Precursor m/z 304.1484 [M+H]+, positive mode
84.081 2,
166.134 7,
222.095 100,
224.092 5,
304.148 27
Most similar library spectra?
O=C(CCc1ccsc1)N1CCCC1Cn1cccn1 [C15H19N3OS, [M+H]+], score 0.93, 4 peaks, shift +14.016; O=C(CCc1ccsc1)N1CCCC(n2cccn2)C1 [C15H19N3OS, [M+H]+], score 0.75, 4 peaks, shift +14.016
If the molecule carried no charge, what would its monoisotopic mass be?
303.1405
What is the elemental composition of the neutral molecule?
C16H21N3OS
What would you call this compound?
1-{2-[(4-methyl-1H-pyrazol-1-yl)methyl]pyrrolidin-1-yl}-3-(thiophen-3-yl)propan-1-one
Predicted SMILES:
Cc1cnn(CC2CCCN2C(=O)CCc2ccsc2)c1
Instrument:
Bruker timsTOF Pro 2
Which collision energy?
20 eV
Collision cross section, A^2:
167.9
